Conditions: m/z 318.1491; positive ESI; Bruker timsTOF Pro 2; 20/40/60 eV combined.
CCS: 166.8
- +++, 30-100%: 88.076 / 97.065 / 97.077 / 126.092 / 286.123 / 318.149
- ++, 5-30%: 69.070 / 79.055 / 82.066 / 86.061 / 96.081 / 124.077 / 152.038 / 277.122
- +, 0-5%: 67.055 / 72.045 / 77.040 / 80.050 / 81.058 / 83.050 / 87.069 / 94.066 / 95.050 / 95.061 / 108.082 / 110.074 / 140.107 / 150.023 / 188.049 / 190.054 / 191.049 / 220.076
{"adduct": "[M+H]+", "formula": "C13H23N3O4S", "smiles": "COCCN(CCC#N)S(=O)(=O)N1CCC2(CCOC2)C1"}
